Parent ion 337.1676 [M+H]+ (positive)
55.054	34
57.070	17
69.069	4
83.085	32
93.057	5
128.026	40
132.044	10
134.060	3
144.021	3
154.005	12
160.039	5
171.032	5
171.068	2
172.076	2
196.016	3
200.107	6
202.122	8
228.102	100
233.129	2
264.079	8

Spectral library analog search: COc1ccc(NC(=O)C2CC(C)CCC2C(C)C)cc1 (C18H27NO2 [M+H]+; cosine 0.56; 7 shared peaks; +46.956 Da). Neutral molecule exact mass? 336.1605. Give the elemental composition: C18H25ClN2O2. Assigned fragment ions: 228.102 C14H14NO2+, 128.026 C6H7ClN+, 83.085 C6H11+, 57.070 C4H9+, 55.054 C4H7+. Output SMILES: CC(C)CNC(=O)c1ccc(Cl)c(NC(=O)CC2CCCC2)c1. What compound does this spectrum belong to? 4-chloro-3-[(cyclopentylacetyl)amino]-N-isobutylbenzamide. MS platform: Orbitrap ID-X. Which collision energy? NCE 60%.
